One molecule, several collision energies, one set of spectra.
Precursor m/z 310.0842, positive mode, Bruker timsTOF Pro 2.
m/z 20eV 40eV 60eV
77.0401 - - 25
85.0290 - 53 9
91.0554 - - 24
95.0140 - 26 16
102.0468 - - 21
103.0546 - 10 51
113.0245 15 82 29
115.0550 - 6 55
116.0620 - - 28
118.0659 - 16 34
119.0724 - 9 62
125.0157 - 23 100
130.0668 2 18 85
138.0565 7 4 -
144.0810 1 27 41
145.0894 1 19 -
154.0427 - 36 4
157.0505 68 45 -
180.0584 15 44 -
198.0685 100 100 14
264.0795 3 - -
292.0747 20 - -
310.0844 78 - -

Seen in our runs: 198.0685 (C10H13ClNO+) tops the low-energy scan, 125.0157 (C7H6Cl+) tops the high-energy scan.
1. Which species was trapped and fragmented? [M+H]+
2. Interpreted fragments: 292.0747 C15H15ClNO3+, 198.0685 C10H13ClNO+, 180.0584 C10H11ClN+, 157.0505 C7H9O4+, 154.0427 C8H9ClN+, 145.0894 C10H11N+, 144.0810 C10H10N+, 130.0668 C9H8N+
3. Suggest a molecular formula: C15H16ClNO4
4. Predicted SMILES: O=C(O)C1CC1C(=O)N1CCOC(c2ccccc2Cl)C1
5. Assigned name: 2-[2-(2-chlorophenyl)morpholine-4-carbonyl]cyclopropane-1-carboxylic acid
